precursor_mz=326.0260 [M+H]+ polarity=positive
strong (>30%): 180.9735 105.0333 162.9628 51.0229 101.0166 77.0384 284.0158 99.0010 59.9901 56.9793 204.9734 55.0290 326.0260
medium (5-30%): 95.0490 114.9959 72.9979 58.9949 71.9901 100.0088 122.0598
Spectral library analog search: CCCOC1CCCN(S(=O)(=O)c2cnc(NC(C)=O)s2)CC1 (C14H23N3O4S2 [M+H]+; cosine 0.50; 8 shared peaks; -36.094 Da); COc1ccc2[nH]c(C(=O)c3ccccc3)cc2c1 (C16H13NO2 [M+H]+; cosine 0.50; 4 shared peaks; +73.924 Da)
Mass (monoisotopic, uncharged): 325.0191
Formulas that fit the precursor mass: C7H18Cl2N3O3PS (+1.1 ppm), C12H11N3O4S2 (-1.2 ppm), C8H15F3NO3PS2 (+1.3 ppm), C9H12NO10P (-3.6 ppm); 45 CHNOPSFCl formulas within 5 ppm
Provide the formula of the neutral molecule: C12H11N3O4S2
What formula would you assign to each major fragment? 284.0158 C10H10N3O3S2+; 162.9628 C3H3N2O2S2+; 105.0333 C7H5O+; 101.0166 C3H5N2S+; 77.0384 C6H5+
Total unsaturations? 9
Which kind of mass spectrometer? Orbitrap ID-X, MSn scans merged into one pseudo-MS2
Which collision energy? stepped or merged NCE 20/30/40/60
